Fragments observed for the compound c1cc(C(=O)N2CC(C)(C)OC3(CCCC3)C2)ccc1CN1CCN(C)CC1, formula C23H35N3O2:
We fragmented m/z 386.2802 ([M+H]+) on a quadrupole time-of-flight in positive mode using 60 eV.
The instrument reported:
79.0548:10[C6H7+] 81.0704:9[C6H9+] 90.0470:41[C7H6+] 91.0547:100[C7H7+] 98.0969:18[C6H12N+] 105.0703:36[C8H9+] 106.0674:9[C7H8N+] 110.0971:10[C7H12N+] 117.0660:14 118.0417:85 126.0915:10[C7H12NO+]
